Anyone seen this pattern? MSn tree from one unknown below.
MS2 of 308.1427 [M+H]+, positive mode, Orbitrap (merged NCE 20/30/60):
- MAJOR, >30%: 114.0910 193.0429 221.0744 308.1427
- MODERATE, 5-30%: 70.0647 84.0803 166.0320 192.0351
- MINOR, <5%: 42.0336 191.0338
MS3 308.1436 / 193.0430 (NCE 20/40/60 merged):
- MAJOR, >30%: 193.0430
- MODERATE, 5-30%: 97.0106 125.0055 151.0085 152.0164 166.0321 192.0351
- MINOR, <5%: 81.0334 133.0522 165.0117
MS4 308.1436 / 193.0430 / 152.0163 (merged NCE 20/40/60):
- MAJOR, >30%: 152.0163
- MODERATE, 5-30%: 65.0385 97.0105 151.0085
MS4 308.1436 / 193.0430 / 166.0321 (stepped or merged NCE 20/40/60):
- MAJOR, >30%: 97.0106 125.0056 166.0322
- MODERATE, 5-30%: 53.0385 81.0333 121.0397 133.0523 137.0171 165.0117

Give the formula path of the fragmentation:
C15H22N3O2S+, minus C6H13NO gives C9H9N2OS+, minus C2H3N gives C7H6NOS+
C15H22N3O2S+, minus C6H13NO gives C9H9N2OS+, minus CHN gives C8H8NOS+
Q: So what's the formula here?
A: C15H21N3O2S
Q: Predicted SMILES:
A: C1CN(CCNc2nc3ccc(OCC)cc3s2)CCO1
